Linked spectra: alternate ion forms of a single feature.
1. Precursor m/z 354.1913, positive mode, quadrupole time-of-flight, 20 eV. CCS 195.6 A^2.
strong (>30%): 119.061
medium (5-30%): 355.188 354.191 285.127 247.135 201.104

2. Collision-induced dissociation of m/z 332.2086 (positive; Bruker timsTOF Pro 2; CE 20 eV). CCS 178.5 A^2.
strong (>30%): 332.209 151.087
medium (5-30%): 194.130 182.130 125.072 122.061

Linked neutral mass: 331.2021 from 354.1913 as [M+Na]+; 331.2013 from 332.2086 as [M+H]+
Formula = C17H25N5O2
Fragments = from the [M+H]+ precursor, 194.130 C10H16N3O+; 182.130 C9H16N3O+; 151.087 C8H11N2O+; 125.072 C6H9N2O+; 122.061 C7H8NO+
Smiles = COc1cccc(CNCC2OCCN(C)C2c2ccnn2C)n1
Name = [(6-methoxypyridin-2-yl)methyl]({[(2S,3S)-4-methyl-3-(1-methyl-1H-pyrazol-5-yl)morpholin-2-yl]methyl})amine
